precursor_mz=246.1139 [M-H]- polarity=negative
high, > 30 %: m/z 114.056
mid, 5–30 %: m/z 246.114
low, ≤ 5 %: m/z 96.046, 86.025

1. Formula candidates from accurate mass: C14H17NO3 (+1.3 ppm), C11H18FNO4 (-3.3 ppm), C9H18ClN5O (+4.8 ppm); 9 CHNOPSFCl formulas within 10 ppm
2. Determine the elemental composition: C14H17NO3
3. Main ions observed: 114.056 C5H8NO2-, 96.046 C5H6NO-
4. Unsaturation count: 7
5. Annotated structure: Cc1ccc(CC(=O)NC2(C(=O)O)CCC2)cc1
6. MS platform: Bruker timsTOF Pro 2
7. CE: 20 eV
8. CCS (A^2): 166.8
